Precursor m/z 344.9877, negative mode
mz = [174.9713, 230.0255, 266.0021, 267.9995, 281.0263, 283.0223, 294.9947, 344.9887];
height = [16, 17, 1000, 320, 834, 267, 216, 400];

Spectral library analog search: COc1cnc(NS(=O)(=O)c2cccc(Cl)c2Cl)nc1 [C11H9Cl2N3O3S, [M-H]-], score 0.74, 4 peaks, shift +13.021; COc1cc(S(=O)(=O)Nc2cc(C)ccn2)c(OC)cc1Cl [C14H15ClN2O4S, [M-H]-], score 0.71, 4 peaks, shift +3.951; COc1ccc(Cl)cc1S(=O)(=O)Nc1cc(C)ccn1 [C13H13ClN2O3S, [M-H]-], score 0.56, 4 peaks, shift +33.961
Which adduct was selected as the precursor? [M-H]-
Q: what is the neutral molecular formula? C13H12Cl2N2O3S
Inferred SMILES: COc1c(S(=O)(=O)Nc2ncccc2C)ccc(Cl)c1Cl
What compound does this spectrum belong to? 3,4-dichloro-2-methoxy-N-(3-methylpyridin-2-yl)benzene-1-sulfonamide
Instrument: Bruker timsTOF Pro 2
Collision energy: 20 eV
Collision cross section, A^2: 172.1
